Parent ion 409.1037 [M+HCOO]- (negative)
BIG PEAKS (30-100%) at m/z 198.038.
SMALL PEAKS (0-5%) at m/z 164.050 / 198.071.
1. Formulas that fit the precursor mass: C18H18F2N2O2S (-0.6 ppm), C20H16N2O5 (-1.2 ppm), C17H17FN2O6 (-4.3 ppm), C10H17ClF4N6O2 (+4.8 ppm); 63 CHNOPSFCl formulas within 5 ppm
2. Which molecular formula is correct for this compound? C18H18F2N2O2S
3. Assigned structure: c1cc(F)cc(NC(=O)CCSCCC(=O)Nc2cccc(F)c2)c1
4. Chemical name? 3-{[3-(3-fluoroanilino)-3-oxopropyl]sulfanyl}-N-(3-fluorophenyl)propanamide
5. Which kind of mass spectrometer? Orbitrap ID-X
6. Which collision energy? NCE 20
